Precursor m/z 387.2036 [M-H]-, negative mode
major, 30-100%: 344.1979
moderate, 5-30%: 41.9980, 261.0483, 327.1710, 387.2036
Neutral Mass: 388.2111
Formula: C20H28N4O4
Precursor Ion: C20H27N4O4-
Name: 3-(carbamoylamino)-N-[1-(2-methoxy-4-methylbenzoyl)-octahydrocyclopenta[b]pyrrol-3a-yl]propanamide
Smiles: COc1cc(C)ccc1C(=O)N1CCC2(NC(=O)CCNC(N)=O)CCCC12
Instrument: Orbitrap ID-X
Collision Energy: NCE 15%
